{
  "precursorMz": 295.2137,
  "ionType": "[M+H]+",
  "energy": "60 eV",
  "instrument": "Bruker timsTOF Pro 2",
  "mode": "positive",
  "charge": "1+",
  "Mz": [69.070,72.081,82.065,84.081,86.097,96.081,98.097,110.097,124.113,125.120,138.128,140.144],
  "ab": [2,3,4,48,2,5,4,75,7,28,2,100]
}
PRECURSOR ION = C15H27N4O2+
DIAGNOSTIC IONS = 84.081 = tetrahydropyridinium (piperidine type), 72.081 = valine immonium
FORMULA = C15H26N4O2
RDBE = 5
GROUPS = amide; tertiary amine; piperidine
SMILES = C1CCCN(C(C(=O)NC(C)c2nc(C)no2)C(C)C)C1
